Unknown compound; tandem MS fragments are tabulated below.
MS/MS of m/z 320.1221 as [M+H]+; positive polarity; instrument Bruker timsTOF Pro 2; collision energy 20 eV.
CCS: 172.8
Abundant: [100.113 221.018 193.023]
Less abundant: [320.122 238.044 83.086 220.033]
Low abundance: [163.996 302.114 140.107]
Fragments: 238.044 C7H7F3N3O3+, 221.018 C7H4F3N2O3+, 193.023 C6H4F3N2O2+, 100.113 C6H14N+, 83.086 C6H11+
Formula: C13H16F3N3O3
Rdbe: 6
Smiles: O=C(CNC(=O)c1ncoc1C(F)(F)F)NC1CCCCC1
